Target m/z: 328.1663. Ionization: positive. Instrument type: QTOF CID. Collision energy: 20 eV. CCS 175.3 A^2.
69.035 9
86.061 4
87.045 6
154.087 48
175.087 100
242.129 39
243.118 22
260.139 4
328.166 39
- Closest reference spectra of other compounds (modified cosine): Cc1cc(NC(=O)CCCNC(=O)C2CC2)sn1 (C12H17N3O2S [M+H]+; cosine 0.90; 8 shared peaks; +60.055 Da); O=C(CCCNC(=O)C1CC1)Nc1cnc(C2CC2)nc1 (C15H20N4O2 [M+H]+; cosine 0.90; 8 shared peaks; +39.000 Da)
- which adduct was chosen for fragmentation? [M+H]+
- Formula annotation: C18H21N3O3
- Fragment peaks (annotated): 242.129 C14H16N3O+; 175.087 C10H11N2O+; 154.087 C8H12NO2+
- Propose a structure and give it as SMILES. o1c(C)cnc1-c1cccc(NC(=O)CCCNC(=O)C2CC2)c1
